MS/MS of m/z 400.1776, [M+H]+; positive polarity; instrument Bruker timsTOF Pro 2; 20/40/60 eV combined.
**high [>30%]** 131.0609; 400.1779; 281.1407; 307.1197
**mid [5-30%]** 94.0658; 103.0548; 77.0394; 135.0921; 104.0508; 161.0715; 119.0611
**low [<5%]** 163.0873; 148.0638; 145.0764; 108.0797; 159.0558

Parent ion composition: C23H22N5O2+. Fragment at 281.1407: C16H17N4O+. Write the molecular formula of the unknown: C23H21N5O2. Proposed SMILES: Cc1ccc(NC(=O)Nc2ccccc2)cc1NC(=O)Cn1cc2ccccc2n1.
